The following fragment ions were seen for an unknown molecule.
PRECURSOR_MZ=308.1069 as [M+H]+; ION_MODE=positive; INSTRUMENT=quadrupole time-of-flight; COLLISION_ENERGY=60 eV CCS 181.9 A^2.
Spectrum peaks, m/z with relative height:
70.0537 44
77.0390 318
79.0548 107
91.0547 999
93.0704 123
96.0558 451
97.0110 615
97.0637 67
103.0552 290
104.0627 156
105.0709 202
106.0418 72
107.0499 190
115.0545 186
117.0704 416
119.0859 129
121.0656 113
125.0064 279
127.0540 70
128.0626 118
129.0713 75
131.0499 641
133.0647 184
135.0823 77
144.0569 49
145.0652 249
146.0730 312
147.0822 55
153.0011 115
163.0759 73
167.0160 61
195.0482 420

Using [M+H]+, the arithmetic 308.1069 - 1.0073 gives 307.0996 Da for M.
46 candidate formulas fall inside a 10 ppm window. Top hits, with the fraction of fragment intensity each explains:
C14H17N3O3S +1.8 ppm, 100%
C8H18N7O2PS +5.2 ppm, 100%
C16H15F2NO3 -7.7 ppm, 94%
Equal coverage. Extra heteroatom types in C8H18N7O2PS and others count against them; C14H17N3O3S stands (+1.8 ppm, RDBE 8).
Interpreting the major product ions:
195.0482 C10H11O2S+, loss of C4H7N3O
131.0499 C9H7O+, loss of C5H11N3O2S
117.0704 C9H9+, loss of C5H9N3O3S
97.0110 C5H5S+, loss of C9H13N3O3
96.0558 C4H6N3+, loss of C10H12O3S
91.0547 C7H7+, loss of C7H11N3O3S; benzyl/tropylium
77.0390 C6H5+, loss of C8H13N3O3S; phenyl
Final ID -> Cc1n[nH]cc1NS(=O)(=O)c1ccc2c(c1)CC(C)(C)O2 | C14H17N3O3S
